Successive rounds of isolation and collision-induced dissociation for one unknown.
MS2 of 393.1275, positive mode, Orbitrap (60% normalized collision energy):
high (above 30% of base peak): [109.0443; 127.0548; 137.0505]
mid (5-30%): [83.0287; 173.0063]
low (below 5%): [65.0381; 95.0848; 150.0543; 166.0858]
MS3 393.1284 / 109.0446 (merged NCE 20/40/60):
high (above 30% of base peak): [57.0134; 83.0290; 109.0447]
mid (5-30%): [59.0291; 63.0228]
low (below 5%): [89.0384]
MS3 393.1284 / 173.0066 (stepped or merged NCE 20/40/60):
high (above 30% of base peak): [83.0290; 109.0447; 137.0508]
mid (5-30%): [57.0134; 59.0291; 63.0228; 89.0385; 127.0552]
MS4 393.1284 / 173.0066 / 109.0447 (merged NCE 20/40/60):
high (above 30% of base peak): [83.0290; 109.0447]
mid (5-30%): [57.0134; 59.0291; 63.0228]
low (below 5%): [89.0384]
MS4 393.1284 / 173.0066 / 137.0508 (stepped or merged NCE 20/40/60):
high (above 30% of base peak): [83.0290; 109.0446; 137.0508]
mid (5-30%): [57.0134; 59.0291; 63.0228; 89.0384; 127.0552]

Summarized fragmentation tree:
C19H22FN2O4S+, minus C12H16N2O4S gives C7H6F+
C19H22FN2O4S+, minus C12H16N2O2 gives C7H6FO2S+, minus O2S gives C7H6F+
ADDUCT	[M+H]+
FORMULA	C19H21FN2O4S
SMILES	O(c1cc(C)n(C2CC2)c(=O)c1)C1CN(S(=O)(=O)c2ccc(F)c(C)c2)C1
